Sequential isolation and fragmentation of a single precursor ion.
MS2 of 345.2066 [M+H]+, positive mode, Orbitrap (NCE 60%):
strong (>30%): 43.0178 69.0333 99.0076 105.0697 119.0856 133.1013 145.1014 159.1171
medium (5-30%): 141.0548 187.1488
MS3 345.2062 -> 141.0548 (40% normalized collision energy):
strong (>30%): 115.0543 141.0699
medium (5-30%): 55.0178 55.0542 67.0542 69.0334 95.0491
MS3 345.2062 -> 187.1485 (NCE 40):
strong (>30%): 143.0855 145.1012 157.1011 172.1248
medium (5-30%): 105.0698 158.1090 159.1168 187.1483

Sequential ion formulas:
C21H29O4+ -(C14H20O)-> C7H9O3+
C21H29O4+ -(C7H10O4)-> C14H19+
Question: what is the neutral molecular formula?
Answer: C21H28O4
Question: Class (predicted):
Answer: Organoheterocyclic compounds / Naphthopyrans
Question: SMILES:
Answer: CC1(C)C=CC(=O)C2(C)C1CCC1(C)OC3=C(CC12)C(=O)CC(C)O3
